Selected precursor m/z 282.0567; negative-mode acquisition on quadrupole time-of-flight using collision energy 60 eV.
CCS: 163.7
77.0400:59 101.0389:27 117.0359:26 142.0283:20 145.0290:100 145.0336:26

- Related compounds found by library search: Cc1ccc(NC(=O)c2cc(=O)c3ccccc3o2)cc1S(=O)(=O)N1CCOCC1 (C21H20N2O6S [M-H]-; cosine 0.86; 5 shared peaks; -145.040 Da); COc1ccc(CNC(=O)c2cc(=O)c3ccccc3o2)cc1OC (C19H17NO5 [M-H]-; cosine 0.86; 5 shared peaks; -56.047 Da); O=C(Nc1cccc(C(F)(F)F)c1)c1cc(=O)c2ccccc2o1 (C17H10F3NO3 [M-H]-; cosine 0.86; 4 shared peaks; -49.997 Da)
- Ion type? [M-H]-
- What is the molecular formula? C16H10FNO3
- Fragment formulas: 145.0290 C9H5O2-, 142.0283 C9H4NO-, 101.0389 C8H5-, 77.0400 C6H5-
- What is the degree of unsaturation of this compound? 12
- Propose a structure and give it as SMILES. O=C(Nc1ccccc1F)c1cc(=O)c2ccccc2o1
